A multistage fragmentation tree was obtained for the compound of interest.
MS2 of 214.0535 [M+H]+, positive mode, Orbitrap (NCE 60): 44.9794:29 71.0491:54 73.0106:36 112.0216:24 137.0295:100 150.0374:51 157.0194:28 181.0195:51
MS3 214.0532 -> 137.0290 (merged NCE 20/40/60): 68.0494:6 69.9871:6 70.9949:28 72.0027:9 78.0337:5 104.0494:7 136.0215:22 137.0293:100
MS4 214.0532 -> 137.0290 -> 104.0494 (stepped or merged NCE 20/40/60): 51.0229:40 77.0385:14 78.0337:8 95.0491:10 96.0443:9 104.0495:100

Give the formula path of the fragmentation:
C9H12NO3S+ -(C2H5O3)-> C7H7NS+ -(HS)-> C7H6N+
{"formula": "C9H11NO3S", "smiles": "Cc1nc(C2CCCO2)sc1C(=O)O"}
